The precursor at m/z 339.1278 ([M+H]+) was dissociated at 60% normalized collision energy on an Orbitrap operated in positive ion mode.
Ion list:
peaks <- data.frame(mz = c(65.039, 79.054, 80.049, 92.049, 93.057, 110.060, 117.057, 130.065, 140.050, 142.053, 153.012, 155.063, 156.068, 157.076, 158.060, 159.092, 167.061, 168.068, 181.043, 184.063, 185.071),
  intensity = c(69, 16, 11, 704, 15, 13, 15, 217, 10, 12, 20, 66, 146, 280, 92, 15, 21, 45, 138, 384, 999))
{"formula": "C18H18N4OS", "smiles": "O=C(Nc1nc2c(s1)CCCC2)c1cccn1Cc1ccncc1", "name": "1-[(pyridin-4-yl)methyl]-N-(4,5,6,7-tetrahydro-1,3-benzothiazol-2-yl)-1H-pyrrole-2-carboxamide"}
